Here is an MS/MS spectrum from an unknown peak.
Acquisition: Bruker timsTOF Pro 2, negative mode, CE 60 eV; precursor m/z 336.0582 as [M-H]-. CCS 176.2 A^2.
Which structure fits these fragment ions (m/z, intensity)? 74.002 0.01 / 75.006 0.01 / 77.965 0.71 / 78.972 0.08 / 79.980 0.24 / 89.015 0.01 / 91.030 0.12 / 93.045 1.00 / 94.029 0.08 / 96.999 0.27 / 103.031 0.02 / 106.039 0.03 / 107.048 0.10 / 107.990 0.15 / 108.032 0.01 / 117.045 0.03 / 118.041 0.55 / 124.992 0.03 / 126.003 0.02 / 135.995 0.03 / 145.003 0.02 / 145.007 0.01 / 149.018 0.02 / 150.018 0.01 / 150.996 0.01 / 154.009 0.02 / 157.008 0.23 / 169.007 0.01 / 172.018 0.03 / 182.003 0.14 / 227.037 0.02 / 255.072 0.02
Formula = C15H16ClN3O2S
Smiles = NS(=O)(=O)c1cccnc1NCC1(c2ccc(Cl)cc2)CC1
